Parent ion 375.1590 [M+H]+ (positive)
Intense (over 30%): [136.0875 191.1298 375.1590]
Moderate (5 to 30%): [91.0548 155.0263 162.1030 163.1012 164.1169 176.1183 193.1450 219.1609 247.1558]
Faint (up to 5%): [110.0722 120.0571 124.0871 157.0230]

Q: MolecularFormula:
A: C19H23ClN4O2
Q: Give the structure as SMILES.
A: CC(Oc1ccccc1Cl)C(=O)N1CCCC(c2n[nH]c(C3CC3)n2)C1
Q: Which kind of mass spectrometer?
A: Bruker timsTOF Pro 2
Q: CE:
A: stepped 20/40/60 eV
Q: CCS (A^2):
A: 180.5
